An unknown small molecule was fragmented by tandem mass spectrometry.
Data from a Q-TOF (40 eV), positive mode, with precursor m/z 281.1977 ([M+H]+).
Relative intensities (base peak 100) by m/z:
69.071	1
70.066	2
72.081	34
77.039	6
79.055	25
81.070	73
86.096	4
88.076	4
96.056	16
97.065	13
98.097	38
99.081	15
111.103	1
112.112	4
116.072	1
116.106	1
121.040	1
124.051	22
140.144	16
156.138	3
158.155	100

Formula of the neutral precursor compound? C14H24N4O2. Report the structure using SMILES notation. CCCN(CC1CCCCO1)C(=O)Nc1cnn(C)c1. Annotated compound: 3-(1-methyl-1H-pyrazol-4-yl)-1-[(oxan-2-yl)methyl]-1-propylurea.
